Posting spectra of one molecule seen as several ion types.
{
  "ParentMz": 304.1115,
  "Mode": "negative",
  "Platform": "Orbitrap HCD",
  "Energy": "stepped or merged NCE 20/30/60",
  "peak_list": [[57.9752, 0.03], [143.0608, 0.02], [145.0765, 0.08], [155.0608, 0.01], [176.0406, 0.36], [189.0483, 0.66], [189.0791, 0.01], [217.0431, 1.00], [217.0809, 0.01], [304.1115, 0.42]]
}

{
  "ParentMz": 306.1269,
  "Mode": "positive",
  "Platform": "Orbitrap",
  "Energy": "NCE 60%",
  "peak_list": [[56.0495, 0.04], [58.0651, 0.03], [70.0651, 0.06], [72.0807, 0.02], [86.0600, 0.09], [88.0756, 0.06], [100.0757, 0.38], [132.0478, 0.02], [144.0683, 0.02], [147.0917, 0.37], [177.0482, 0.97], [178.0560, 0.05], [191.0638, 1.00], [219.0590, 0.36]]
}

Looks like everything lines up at 305.1188 from 304.1115 as [M-H]-, 305.1196 from 306.1269 as [M+H]+ neutral.
Predicted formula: C15H19N3O2S. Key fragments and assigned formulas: from the [M-H]- precursor, 217.0431 C11H9N2OS-; 189.0483 C10H9N2S-; 176.0406 C9H8N2S-; 145.0765 C9H9N2-; 57.9752 CNS-. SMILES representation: Cc1ccc2[nH]c(SCC(=O)N3CCOCC3)nc2c1C. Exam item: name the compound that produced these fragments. 2-(4,5-Dimethyl-1H-benzoimidazol-2-ylsulfanyl)-1-morpholin-4-yl-ethanone.
